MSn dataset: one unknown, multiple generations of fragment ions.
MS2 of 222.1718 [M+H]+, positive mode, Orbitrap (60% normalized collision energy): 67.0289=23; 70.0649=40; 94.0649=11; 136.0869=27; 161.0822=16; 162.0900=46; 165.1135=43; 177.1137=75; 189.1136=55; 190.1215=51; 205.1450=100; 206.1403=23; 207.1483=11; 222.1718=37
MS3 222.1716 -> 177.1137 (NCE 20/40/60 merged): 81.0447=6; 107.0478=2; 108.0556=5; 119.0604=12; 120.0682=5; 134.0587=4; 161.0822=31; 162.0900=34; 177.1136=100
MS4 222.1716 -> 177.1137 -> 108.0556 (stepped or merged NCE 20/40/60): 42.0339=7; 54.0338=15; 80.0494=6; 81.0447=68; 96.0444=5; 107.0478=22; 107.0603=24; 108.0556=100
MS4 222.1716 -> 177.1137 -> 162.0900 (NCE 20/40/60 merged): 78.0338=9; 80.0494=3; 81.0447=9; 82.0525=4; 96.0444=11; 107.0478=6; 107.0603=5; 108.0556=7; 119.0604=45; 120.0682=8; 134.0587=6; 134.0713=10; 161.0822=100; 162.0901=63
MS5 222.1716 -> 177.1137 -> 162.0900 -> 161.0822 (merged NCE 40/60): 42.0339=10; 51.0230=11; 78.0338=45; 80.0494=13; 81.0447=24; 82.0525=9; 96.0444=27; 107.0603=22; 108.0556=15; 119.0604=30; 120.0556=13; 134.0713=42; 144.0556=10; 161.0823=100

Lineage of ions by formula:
C11H20N5+ -(C2H7N)-> C9H13N4+ -(CH3)-> C8H10N4+ -(H)-> C8H9N4+
formula: C11H19N5
class: Amines
smiles: CC(C)c1cc(N2CCC(N)C2)nc(N)n1
